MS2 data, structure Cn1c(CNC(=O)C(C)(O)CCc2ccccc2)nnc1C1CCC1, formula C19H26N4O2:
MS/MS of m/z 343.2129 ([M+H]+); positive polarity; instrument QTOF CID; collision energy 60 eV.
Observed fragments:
68.0497 12 C4H6N+
91.0548 80 C7H7+
110.0720 52 C5H8N3+
122.0720 100 C6H8N3+
131.0864 16 C10H11+
137.0827 8 C6H9N4+
138.1032 8 C7H12N3+
139.0989 12 C6H11N4+
141.0702 8 C11H9+
144.0579 8
150.1030 17 C8H12N3+
165.0773 12 C7H9N4O+
Ion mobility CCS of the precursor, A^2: 180.9
